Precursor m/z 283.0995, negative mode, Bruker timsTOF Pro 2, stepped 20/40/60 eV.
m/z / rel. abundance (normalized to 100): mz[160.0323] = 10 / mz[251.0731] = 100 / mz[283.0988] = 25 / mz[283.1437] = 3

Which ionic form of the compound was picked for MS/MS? [M-H]-. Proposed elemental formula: C15H13FN4O. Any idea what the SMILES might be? COc1ncccc1CNc1ncnc2c(F)cccc12.
